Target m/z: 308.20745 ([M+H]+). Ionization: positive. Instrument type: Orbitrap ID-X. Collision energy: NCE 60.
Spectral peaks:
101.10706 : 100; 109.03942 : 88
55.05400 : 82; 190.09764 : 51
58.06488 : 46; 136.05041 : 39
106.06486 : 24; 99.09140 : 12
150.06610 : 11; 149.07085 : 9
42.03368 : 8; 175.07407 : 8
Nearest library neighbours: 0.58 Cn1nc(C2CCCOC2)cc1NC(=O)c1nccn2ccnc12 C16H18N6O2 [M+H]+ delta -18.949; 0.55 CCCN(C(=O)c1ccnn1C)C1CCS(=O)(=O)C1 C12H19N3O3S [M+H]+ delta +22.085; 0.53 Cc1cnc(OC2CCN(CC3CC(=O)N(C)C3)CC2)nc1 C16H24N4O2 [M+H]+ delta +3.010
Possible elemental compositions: C10H26ClN9 (+0.7 ppm), C15H25N5O2 (-2.1 ppm), C14H29NO6 (+2.2 ppm); 4 CHNOPSFCl formulas within 5 ppm
What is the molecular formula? C15H25N5O2
SMILES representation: N1(C(C)(C)CNC(=O)c2ccnc(OC)n2)CCN(C)CC1
